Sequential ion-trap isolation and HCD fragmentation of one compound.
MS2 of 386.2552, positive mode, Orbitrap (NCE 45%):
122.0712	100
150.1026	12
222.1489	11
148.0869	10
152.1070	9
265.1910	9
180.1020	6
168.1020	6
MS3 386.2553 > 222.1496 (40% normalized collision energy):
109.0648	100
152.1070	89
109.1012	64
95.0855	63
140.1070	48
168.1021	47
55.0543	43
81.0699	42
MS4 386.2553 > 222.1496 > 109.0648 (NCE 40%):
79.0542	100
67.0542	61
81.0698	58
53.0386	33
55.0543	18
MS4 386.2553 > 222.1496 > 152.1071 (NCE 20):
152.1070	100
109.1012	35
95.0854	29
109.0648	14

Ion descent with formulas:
C21H32N5O2+ -(C8H12N4)-> C13H20NO2+ -(C6H11NO)-> C7H9O+
C21H32N5O2+ -(C8H12N4)-> C13H20NO2+ -(C4H6O)-> C9H14NO+
{"adduct": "[M+H]+", "formula": "C21H31N5O2", "class": "Diazinanes / Piperazines", "smiles": "O=C1CC2(CCCC2)CC(=O)N1CCCCN1CCN(c2ncccn2)CC1", "name": "buspirone"}
